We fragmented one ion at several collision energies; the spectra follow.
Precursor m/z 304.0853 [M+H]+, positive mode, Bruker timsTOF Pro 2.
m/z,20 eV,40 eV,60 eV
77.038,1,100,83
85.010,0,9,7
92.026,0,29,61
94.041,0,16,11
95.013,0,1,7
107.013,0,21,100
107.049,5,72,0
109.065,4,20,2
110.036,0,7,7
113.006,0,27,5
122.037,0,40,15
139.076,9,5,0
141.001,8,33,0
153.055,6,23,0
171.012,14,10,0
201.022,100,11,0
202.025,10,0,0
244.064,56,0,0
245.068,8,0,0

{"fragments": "244.064 C10H14NO4S+, 201.022 C8H9O4S+, 171.012 C7H7O3S+, 141.001 C6H5O2S+, 122.037 C7H6O2+, 109.065 C7H9O+, 107.049 C7H7O+, 94.041 C6H6O+", "formula": "C12H17NO6S", "smiles": "COc1cccc(OC)c1S(=O)(=O)N(C)CCC(=O)O"}
